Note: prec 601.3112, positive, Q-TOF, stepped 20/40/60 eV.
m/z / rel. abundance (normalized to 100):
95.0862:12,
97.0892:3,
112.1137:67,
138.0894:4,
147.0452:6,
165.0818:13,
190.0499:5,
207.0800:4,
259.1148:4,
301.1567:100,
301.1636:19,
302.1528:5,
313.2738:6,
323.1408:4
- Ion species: [2M+H]+
- Formula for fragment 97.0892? C6H11N+
- Neutral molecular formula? C14H24N2O3S
- Rings/DBs: 4
- What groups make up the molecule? sulfone; urea
- SMILES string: O=S1(=O)CCC(CNC(=O)NCC2(C3CC3)CC2)CC1
- Title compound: 3-({[1,1'-bi(cyclopropane)]-1-yl}methyl)-1-[(1,1-dioxo-1lambda6-thian-4-yl)methyl]urea
